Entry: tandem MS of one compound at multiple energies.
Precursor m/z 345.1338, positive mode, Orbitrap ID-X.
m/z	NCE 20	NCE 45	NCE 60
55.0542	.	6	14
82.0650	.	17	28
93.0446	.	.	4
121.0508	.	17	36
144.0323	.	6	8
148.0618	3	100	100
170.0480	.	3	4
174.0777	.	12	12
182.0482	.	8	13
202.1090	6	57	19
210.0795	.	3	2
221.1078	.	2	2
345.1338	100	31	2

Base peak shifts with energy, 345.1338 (C15H18ClN8+) first, then 148.0618 (C6H6N5+) at the top of the ramp.
ADDUCT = [M+H]+
FRAGMENTS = 202.1090 C10H12N5+, 182.0482 C8H9ClN3+, 174.0777 C8H8N5+, 148.0618 C6H6N5+, 121.0508 C5H5N4+, 82.0650 C5H8N+, 55.0542 C4H7+
FORMULA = C15H17ClN8
SMILES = CN(c1ncc(Cl)cn1)C1CCN(c2ccc3nncn3n2)CC1
